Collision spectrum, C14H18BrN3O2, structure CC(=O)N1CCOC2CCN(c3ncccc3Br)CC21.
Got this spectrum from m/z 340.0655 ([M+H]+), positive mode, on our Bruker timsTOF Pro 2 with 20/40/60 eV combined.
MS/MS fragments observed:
| m/z | rel. int. | ion |
|---|---|---|
| 86.0606 | 24 | C4H8NO+ |
| 100.0766 | 69 | C5H10NO+ |
| 126.0924 | 53 | C7H12NO+ |
| 155.9453 | 57 | C5H3BrN+ |
| 175.0870 | 24 | C10H11N2O+ |
| 184.9723 | 176 | C6H6BrN2+ |
| 196.9715 | 21 | C7H6BrN2+ |
| 208.9719 | 21 | C8H6BrN2+ |
| 225.0035 | 24 | C9H10BrN2+ |
| 237.0036 | 136 | C10H10BrN2+ |
| 255.0138 | 164 | C10H12BrN2O+ |
| 298.0554 | 65 | C12H17BrN3O+ |
| 340.0666 | 999 | C14H19BrN3O2+ |
Collision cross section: 160.1
